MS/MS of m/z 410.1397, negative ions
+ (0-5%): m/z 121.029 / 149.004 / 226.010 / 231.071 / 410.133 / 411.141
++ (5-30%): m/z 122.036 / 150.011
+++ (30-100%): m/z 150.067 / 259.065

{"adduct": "[M-H]-", "candidate_formulas": "C18H31ClFNO2S2 (+0.2 ppm), C21H22ClN5O2 (+1.9 ppm), C16H30ClF4NS2 (+6.2 ppm), C14H21N9O4S (+7.9 ppm); 146 CHNOPSFCl formulas within 10 ppm", "formula": "C21H22ClN5O2", "fragments": "259.065 C14H12ClN2O-, 150.067 C7H8N3O-, 150.011 C8H5ClN-, 122.036 C5H4N3O-", "groups": "amide; benzene ring; indole; piperidine; aryl chloride", "smiles": "O=C(c1cc2ccc(Cl)cc2[nH]1)N1CCCC(n2ncc(N3CCC3)cc2=O)C1", "instrument": "Bruker timsTOF Pro 2", "collision_energy": "40 eV", "ccs": "186.1"}
